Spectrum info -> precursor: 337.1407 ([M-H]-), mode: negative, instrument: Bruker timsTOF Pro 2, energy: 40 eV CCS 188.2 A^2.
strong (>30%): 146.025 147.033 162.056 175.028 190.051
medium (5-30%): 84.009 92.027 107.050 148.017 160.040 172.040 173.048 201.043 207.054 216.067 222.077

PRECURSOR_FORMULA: C16H21N2O6-
List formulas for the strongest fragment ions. 175.028 C9H5NO3-, 162.056 C9H8NO2-, 147.033 C8H5NO2-
Which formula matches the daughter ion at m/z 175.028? C9H5NO3-
Composition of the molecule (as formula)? C16H22N2O6
Resolved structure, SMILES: COc1ccc(C(=O)N2CC(O)C(N(C)CC(=O)O)C2)c(OC)c1
